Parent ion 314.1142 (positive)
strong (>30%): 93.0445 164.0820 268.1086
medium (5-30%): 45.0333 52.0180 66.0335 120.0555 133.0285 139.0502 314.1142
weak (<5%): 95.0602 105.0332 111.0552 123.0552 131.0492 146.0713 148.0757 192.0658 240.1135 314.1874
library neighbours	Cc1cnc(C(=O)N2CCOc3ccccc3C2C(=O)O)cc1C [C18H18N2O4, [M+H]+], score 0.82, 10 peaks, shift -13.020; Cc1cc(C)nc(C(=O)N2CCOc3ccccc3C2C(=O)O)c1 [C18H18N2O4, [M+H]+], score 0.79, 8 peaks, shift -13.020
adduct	[M+H]+
neutral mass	313.1063
formula	C16H15N3O4
fragments	268.1086 C15H14N3O2+, 164.0820 C8H10N3O+, 93.0445 C5H5N2+
smiles	c1cccc2c1OCCN(C(=O)c1cc(C)ncn1)C2C(=O)O
name	4-(6-methylpyrimidine-4-carbonyl)-2,3,4,5-tetrahydro-1,4-benzoxazepine-5-carboxylic acid
instrument	Orbitrap ID-X
collision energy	merged NCE 20/30/60
